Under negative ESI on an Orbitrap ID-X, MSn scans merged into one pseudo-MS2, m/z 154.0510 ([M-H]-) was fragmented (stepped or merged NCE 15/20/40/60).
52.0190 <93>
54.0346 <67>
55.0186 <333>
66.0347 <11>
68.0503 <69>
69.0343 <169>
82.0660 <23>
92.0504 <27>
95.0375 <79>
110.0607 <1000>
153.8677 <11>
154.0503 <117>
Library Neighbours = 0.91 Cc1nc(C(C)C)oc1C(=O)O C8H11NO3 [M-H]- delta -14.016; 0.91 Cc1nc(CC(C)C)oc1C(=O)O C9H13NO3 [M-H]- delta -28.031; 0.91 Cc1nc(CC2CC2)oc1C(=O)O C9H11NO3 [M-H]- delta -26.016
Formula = C7H9NO3
Fragments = 110.0607 C6H8NO-; 95.0375 C5H5NO-; 68.0503 C4H6N-; 54.0346 C3H4N-; 52.0190 C3H2N-
Neutral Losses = CO2 (carbon dioxide) to 110.0607
Smiles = CCc1nc(C)c(C(=O)O)o1
